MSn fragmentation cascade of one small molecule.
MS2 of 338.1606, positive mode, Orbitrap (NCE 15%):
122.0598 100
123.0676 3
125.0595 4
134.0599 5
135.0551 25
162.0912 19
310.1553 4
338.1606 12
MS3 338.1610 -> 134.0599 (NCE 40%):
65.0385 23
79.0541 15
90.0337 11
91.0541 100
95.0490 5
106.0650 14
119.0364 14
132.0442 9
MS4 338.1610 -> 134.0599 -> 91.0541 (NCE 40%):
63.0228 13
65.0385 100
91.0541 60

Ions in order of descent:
C18H20N5O2+ -(C10H12N4O)-> C8H8NO+ -(CHNO)-> C7H7+
- Precursor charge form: [M+H]+
- Which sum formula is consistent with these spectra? C18H19N5O2
- SMILES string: CCN(C(=O)c1nnn(-c2ccc(OC)cc2)n1)c1ccccc1C
